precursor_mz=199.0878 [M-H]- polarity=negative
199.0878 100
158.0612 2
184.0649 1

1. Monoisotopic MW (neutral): 200.0950
2. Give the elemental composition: C12H12N2O
3. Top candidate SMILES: CC1=NCCc2c1[nH]c1cc(O)ccc21
4. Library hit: harmalol
5. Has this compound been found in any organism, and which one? Peganum harmala, Passiflora incarnata, Passiflora guatemalensis, Passiflora edulis, among others
6. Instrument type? Orbitrap ID-X
7. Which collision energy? 20% (normalized)
